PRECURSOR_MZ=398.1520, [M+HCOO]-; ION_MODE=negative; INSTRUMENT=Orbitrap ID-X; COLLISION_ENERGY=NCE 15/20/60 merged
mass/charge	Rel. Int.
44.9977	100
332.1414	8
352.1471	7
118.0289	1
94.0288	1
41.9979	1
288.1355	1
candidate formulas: C22H24ClNO (-2.4 ppm), C23H19N3O (+2.8 ppm), C17H21F2N3O3 (-3.7 ppm); 29 CHNOPSFCl formulas within 5 ppm
formula: C17H21F2N3O3
fragments: 352.1471 C17H20F2N3O3-; 332.1414 C17H19FN3O3-
neutral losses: CH2O2 (formic acid from the adduct) to 352.1471
smiles: O=C(NC1CC1)C1CCCN(C(=O)c2cccc(OCC(F)F)n2)C1
